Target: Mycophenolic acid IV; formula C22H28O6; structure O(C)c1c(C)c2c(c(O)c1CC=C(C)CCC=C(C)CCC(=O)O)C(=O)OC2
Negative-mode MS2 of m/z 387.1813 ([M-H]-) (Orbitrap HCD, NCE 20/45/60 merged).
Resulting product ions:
# above 30% of base peak
191.0348 [C10H7O4-] 387.1792 [C22H27O6-]
# 5-30%
173.0606 [C11H9O2-] 187.0763 [C12H11O2-] 192.0425 [C10H8O4-] 201.0920 [C13H13O2-] 203.0347 231.0658 [C13H11O4-] 245.0813 [C14H13O4-] 355.1537 [C21H23O5-]
# below 5%
178.0271 [C9H6O4-] 229.0863 [C14H13O3-] 232.0743 [C13H12O4-]
